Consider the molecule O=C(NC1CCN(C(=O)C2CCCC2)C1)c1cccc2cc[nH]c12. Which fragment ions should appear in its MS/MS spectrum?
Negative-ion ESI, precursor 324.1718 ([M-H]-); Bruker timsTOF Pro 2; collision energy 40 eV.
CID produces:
strong (>30%): 116.0511 [C8H6N-] 141.0460 [C9H5N2-] 159.0563 [C9H7N2O-] 199.0878 [C12H11N2O-] 211.0873 [C13H11N2O-] 228.1144 [C13H14N3O-] 324.1727 [C19H22N3O2-]
medium (5-30%): 112.0773 [C6H10NO-] 158.0605 [C10H8NO-]
weak (<5%): 114.0351 [C8H4N-] 170.0606 [C11H8NO-] 183.0563 [C11H7N2O-]
